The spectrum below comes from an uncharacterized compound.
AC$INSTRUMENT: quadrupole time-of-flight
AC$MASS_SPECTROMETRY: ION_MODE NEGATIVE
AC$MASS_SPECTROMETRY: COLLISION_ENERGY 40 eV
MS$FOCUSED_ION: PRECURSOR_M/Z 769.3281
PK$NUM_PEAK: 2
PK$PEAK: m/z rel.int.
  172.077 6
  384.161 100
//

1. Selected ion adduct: [2M-H]-
2. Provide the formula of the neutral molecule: C25H23NO3
3. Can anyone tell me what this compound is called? 3-({1H,1aH,6H,6aH-cyclopropa[a]inden-1-yl}formamido)-2-[(naphthalen-2-yl)methyl]propanoic acid
4. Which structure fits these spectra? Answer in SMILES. O=C(O)C(CNC(=O)C1C2Cc3ccccc3C21)Cc1ccc2ccccc2c1
